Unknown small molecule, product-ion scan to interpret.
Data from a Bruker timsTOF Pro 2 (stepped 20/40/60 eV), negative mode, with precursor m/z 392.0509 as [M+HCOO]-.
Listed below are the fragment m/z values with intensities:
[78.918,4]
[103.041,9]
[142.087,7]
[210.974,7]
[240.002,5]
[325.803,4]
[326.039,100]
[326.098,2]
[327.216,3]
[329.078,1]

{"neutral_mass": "347.0532", "precursor_ion": "C15H20BrFNO5-", "fragments": "326.039 C14H17BrNO3-; 240.002 C10H11BrNO-; 142.087 C7H12NO2-", "diagnostic_ions": "78.918 = bromide", "formula": "C14H19BrFNO3", "rdbe": "5", "groups": "amide; alcohol; benzene ring; aryl fluoride; aryl bromide", "smiles": "CCOCC(=O)NCC(CO)Cc1cc(Br)ccc1F", "name": "N-{2-[(5-bromo-2-fluorophenyl)methyl]-3-hydroxypropyl}-2-ethoxyacetamide"}
